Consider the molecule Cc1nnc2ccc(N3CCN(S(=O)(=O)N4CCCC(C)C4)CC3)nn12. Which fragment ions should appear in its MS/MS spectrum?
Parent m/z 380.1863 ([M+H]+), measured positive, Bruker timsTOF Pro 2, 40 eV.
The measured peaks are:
Strong (above 30% of base peak): m/z 190.108, 380.187
Medium (5-30%): m/z 135.067, 135.080, 162.080, 163.085, 176.094, 189.095, 191.116, 217.120, 219.134
Weak (below 5%): m/z 150.086
CCS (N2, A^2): 188.2
